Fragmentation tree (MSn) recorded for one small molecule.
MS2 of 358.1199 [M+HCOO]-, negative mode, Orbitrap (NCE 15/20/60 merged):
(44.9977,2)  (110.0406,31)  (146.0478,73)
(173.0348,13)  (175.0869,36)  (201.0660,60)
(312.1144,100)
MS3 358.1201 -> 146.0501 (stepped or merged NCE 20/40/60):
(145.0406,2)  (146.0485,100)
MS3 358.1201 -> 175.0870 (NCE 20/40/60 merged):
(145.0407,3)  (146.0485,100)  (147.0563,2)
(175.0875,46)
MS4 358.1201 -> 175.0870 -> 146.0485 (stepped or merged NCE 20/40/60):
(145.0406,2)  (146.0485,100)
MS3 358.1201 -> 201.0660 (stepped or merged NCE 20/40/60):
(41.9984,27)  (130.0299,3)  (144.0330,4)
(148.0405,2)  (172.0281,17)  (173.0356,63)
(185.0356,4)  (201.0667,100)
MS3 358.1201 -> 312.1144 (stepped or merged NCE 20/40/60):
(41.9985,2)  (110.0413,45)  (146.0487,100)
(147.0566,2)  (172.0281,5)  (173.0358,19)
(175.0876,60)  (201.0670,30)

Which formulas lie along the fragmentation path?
C18H17FN3O4- -(C8H6FNO3)-> C10H11N2O- -(C2H5)-> C8H6N2O-
C18H17FN3O4- -(C7H8FNO2)-> C11H9N2O2-
C18H17FN3O4- -(CH2O2)-> C17H15FN3O2-
formula: C17H16FN3O2
smiles: CCN1C(=O)Cc2cc(NC(=O)Nc3ccc(F)cc3)ccc21
